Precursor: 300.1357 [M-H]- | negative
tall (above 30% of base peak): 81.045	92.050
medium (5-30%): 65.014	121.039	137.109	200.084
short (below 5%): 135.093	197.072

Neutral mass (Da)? 301.1426
Molecular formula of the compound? C16H19N3O3
Substructures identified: carboxylic acid; amide; benzene ring; pyrazole
Deduced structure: c1c(NC(=O)c2cnn(CC(C)C)c2C)cccc1C(=O)O
Instrument: Bruker timsTOF Pro 2
CE: 40 eV
CCS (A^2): 198.5
